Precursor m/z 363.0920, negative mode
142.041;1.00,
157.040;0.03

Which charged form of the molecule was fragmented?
[M-H]-
Neutral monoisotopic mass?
364.0994
What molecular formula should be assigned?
C19H16N4O2S
Key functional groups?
alcohol; thioether; benzene ring; pyrimidine
SMILES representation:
O=c1nc2c3ccccc3nc(CSCCO)n2nc1-c1ccccc1
Identified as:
6-{[(2-hydroxyethyl)sulfanyl]methyl}-3-phenyl-2H-[1,2,4]triazino[2,3-c]quinazolin-2-one
Which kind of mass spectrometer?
Bruker timsTOF Pro 2
Energy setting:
60 eV
CCS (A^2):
186.8
